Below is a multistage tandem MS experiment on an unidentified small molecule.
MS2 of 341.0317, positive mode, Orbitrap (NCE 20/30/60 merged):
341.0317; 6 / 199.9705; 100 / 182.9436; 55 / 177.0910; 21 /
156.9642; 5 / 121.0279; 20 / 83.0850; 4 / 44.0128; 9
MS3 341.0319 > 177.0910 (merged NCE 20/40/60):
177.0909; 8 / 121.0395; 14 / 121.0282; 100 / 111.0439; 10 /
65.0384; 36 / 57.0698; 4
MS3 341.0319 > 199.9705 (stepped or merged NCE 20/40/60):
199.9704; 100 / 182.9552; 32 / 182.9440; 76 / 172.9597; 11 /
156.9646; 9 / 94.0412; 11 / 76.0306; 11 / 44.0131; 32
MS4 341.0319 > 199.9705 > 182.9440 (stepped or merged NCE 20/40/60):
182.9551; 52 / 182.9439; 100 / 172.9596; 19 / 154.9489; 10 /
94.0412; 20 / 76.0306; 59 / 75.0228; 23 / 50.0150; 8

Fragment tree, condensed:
C14H18BrN2OS+ -(C7H11NS)-> C7H7BrNO+ -(H3N)-> C7H4BrO+
Adduct	[M+H]+
Formula	C14H17BrN2OS
Smiles	O=C(NC(=S)NC1CCCCC1)c1ccccc1Br
